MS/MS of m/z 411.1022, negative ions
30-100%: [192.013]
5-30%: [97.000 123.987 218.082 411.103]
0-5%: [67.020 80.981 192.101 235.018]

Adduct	[M-H]-
Neutral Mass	412.1093
Formula	C21H20N2O5S
Smiles	N(C(=O)c1ccco1)c1ccc(C(=O)NCC(Cc2ccc(C)cc2)C(=O)O)s1
Instrument	Bruker timsTOF Pro 2
Collision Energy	stepped 20/40/60 eV
Ccs	196.3
